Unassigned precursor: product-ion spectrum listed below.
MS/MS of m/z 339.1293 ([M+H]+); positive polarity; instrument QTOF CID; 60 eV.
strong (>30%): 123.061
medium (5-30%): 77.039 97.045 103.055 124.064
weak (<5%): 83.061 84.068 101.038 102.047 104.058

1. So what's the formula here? C15H19FN4O2S
2. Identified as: 1-[(4-fluoro-3-methylphenyl)methyl]-4-(1H-pyrazole-3-sulfonyl)piperazine
3. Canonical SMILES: O=S(=O)(c1cc[nH]n1)N1CCN(Cc2ccc(F)c(C)c2)CC1
